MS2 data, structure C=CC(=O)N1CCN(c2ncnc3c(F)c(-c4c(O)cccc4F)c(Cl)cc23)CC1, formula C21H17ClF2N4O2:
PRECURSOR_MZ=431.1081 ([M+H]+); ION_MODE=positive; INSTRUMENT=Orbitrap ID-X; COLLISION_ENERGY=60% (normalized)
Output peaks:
TALL (over 30%) at m/z 82.0650, 124.0757, 56.0494, 70.0650, 96.0807, 307.0457, 69.0333, 334.0568, 42.0338.
MEDIUM (5 to 30%) at m/z 79.0541, 55.0178, 71.0602.
